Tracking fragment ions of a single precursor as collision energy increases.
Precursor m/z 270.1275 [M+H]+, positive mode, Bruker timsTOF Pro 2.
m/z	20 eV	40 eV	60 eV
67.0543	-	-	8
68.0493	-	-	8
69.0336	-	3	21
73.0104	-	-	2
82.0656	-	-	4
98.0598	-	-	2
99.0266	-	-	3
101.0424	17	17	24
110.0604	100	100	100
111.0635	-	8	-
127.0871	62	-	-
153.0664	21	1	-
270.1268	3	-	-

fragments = 153.0664 C7H9N2O2+, 127.0871 C6H11N2O+, 110.0604 C6H8NO+, 101.0424 C5H9S+, 69.0336 C4H5O+
formula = C12H19N3O2S
name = 3-[(4,5-dimethyl-1,3-oxazol-2-yl)methyl]-1-[(thiolan-2-yl)methyl]urea
smiles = Cc1nc(CNC(=O)NCC2CCCS2)oc1C
